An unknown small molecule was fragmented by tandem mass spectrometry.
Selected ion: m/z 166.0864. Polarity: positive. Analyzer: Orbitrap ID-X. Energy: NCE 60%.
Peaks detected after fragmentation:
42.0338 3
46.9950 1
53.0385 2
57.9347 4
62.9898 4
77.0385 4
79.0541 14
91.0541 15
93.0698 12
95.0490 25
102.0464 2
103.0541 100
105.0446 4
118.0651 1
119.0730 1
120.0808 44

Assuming [M+H]+, what neutral mass results? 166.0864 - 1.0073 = 165.0791 Da.
Unambiguously C9H11NO2: the only formula within 5 ppm (+0.9 ppm, RDBE 5).
Assigned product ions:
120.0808 C8H10N+, loss of formic acid (or H2O + CO) (CH2O2); phenylalanine immonium
103.0541 C8H7+, loss of CH5NO2
93.0698 C7H9+, loss of C2H3NO2
91.0541 C7H7+, loss of glycine (C2H5NO2); benzyl/tropylium
79.0541 C6H7+, loss of C3H5NO2
77.0385 C6H5+, loss of C3H7NO2; phenyl
Fragment-to-structure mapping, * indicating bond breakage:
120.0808 *C(N)Cc1ccccc1
103.0541 *C(*)Cc1ccccc1
93.0698 *Cc1ccccc1
91.0541 *Cc1ccccc1
Into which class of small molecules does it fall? Organic acids and derivatives > Carboxylic acids and derivatives > Amino acids, peptides, and analogues
Organisms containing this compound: Caenorhabditis elegans, Escherichia coli, Atractylodes lancea and 26 more
Thus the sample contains phenylalanine (C9H11NO2), drawn as NC(Cc1ccccc1)C(=O)O.
